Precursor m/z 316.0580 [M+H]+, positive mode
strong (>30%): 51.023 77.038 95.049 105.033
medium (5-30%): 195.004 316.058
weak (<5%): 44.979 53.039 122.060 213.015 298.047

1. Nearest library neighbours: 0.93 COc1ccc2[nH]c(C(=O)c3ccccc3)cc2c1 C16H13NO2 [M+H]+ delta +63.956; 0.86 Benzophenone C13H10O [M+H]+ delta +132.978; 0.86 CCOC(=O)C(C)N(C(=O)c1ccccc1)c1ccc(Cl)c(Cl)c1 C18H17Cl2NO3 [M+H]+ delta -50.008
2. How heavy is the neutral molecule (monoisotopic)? 315.0500
3. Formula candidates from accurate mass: C8H10F4N5O2P (-0.3 ppm), C15H13N3OS2 (+2.3 ppm), C7H14F5N3OS2 (+2.8 ppm), C12H11F6NS (-2.9 ppm), C9H15F2N3O3S2 (-5.0 ppm); 38 CHNOPSFCl formulas within 5 ppm
4. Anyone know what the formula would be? C15H13N3OS2
5. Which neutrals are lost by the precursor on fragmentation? H2O (water) to 298.047
6. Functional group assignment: amide; nitrile; benzene ring; thiophene
7. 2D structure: Cc1sc(NC(=S)NC(=O)c2ccccc2)c(C#N)c1C
8. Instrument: Orbitrap ID-X, MSn scans merged into one pseudo-MS2
9. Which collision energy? NCE 20/30/40/60 merged
